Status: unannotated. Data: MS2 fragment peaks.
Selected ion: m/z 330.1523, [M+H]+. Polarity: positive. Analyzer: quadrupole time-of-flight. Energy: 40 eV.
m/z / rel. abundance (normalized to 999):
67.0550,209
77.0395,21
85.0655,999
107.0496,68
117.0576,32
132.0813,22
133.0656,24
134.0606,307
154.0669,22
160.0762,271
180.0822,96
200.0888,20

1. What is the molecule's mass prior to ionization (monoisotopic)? 329.1439
2. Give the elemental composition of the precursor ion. C16H22F2NO4+
3. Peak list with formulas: 160.0762 C10H10NO+; 85.0655 C5H9O+; 67.0550 C5H7+
4. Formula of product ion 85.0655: C5H9O+
5. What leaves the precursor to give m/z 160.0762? C6H12F2O3
6. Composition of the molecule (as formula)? C16H21F2NO4
7. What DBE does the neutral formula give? 6
8. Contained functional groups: amide, benzene ring
9. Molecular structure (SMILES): Cc1cccc(OC(F)F)c1NC(=O)C(C)OCC1CCCO1
